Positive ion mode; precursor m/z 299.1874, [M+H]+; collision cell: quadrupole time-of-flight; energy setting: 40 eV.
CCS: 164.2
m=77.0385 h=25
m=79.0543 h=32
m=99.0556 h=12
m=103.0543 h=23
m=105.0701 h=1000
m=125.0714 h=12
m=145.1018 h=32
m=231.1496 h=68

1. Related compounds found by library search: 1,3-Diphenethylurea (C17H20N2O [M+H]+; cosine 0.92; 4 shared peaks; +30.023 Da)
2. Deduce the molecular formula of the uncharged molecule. C17H22N4O
3. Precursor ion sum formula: C17H23N4O+
4. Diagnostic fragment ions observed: 77.0385 = phenyl
5. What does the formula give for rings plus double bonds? 9
6. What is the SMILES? c1(CN(C(=O)NCCn2ccnc2)C2CC2)cccc(C)c1
